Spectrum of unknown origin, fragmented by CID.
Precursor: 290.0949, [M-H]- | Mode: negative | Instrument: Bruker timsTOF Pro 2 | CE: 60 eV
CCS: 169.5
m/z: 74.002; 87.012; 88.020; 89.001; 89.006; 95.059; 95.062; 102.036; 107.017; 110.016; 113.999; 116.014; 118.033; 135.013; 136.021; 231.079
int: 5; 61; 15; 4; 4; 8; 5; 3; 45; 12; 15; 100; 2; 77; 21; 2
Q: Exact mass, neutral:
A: 291.1019
Q: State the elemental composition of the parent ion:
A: C14H13FN3O3-
Q: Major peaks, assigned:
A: 136.021 C7H3FNO-; 135.013 C7H2FNO-; 116.014 C7H2NO-
Q: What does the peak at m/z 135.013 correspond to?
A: C7H2FNO-
Q: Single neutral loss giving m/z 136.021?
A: C7H10N2O2
Q: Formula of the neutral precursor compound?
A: C14H14FN3O3
Q: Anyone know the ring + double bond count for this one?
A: 9
Q: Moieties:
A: ester; amide; methoxy; benzene ring; pyrazole; aryl fluoride
Q: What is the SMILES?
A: COC(=O)c1ccc(NC(=O)c2cc(C)nn2C)cc1F
